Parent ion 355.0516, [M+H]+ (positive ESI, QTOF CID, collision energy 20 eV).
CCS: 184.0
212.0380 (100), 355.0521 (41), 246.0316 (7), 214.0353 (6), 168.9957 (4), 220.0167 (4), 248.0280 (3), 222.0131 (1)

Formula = C15H15ClN2O4S
Smiles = CCNS(=O)(=O)c1cccc(C(=O)Nc2cccc(Cl)c2O)c1
Name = N-(3-chloro-2-hydroxyphenyl)-3-(ethylsulfamoyl)benzamide
